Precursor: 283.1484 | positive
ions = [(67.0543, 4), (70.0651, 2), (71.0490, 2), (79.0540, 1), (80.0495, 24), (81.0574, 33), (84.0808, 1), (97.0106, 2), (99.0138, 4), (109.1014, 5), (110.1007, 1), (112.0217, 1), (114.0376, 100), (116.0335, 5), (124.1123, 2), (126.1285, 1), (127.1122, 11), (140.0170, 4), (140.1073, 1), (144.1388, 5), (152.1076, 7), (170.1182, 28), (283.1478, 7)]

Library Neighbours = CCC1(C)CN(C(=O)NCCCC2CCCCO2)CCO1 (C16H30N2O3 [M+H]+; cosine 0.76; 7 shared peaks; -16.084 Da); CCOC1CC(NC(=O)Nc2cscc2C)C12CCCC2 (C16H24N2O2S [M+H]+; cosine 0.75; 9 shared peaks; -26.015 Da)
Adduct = [M+H]+
Neutral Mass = 282.1402
Candidate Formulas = C22H18 (+1.0 ppm), C14H22N2O2S (+3.3 ppm), C16H20F2O2 (-7.1 ppm), C11H26N2O2S2 (-8.7 ppm); 22 CHNOPSFCl formulas within 10 ppm
Formula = C14H22N2O2S
Name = 3-(4-methylthiophen-3-yl)-1-[3-(oxan-2-yl)propyl]urea
Smiles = s1cc(C)c(NC(=O)NCCCC2CCCCO2)c1
Instrument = Bruker timsTOF Pro 2
Collision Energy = 20/40/60 eV combined
Ccs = 166.6
